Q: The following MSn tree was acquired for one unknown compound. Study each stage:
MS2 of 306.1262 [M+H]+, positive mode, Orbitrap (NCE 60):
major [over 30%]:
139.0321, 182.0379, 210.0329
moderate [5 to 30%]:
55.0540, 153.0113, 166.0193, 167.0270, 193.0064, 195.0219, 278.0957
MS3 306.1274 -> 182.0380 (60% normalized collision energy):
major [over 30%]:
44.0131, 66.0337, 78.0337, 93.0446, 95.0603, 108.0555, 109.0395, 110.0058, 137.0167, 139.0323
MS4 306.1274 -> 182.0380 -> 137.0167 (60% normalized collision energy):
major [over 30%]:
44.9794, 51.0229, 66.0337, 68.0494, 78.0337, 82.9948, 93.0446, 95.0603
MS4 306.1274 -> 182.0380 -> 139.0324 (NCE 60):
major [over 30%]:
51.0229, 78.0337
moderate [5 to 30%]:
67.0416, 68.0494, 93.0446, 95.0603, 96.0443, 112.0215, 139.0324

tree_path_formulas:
C15H20N3O2S+ -(C8H12O)-> C7H8N3OS+ -(CH3NO)-> C6H5N2S+
C15H20N3O2S+ -(C8H12O)-> C7H8N3OS+ -(CHNO)-> C6H7N2S+
Deduce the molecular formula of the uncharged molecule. C15H19N3O2S
Structure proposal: CCC1(CNC(=O)c2cnc3c(c2)NC(=O)CS3)CCC1
